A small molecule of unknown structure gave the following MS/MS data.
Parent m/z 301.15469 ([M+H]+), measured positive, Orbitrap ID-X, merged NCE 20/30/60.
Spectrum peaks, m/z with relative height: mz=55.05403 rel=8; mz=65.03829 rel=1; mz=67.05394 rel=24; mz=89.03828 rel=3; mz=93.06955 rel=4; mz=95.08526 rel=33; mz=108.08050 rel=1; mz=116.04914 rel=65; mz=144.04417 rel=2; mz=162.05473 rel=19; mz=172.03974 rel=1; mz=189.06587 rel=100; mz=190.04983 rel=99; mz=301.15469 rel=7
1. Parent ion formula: C17H21N2O3+
2. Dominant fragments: 190.04983 C10H8NO3+, 189.06587 C10H9N2O2+, 116.04914 C8H6N+, 95.08526 C7H11+, 67.05394 C5H7+
3. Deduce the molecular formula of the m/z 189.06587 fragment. C10H9N2O2+
4. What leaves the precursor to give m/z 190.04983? C7H13N
5. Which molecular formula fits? C17H20N2O3
6. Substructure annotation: amide, alcohol, benzene ring
7. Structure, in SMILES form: O=C(NC1CCC(CO)CC1)c1coc(-c2ccccc2)n1
